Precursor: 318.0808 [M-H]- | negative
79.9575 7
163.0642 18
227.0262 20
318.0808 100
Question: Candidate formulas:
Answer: C16H17NO4S (+0.8 ppm), C9H23ClN3O3PS (-1.7 ppm), C17H13N5S (-3.4 ppm); 29 CHNOPSFCl formulas within 5 ppm
Question: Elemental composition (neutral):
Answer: C16H17NO4S
Question: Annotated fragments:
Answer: 227.0262 C9H9NO4S-, 163.0642 C9H9NO2-, 79.9575 O3S-
Question: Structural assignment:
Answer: c1(C(=O)OCC)cccc(NS(=O)(=O)Cc2ccccc2)c1
Question: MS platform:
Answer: Orbitrap ID-X
Question: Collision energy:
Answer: NCE 20
